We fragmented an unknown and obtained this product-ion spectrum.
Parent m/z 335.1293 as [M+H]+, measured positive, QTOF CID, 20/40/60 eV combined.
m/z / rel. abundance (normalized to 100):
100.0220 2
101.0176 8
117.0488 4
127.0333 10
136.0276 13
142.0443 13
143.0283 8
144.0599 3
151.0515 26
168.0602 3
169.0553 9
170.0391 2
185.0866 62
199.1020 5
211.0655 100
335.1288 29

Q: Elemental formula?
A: C14H18N6O2S
Q: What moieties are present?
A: methoxy; aniline nitrogen; urea; pyridine; piperazine
Q: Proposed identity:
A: N-(2-methoxypyridin-3-yl)-4-(3-methyl-1,2,4-thiadiazol-5-yl)piperazine-1-carboxamide
Q: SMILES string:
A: COc1ncccc1NC(=O)N1CCN(c2nc(C)ns2)CC1
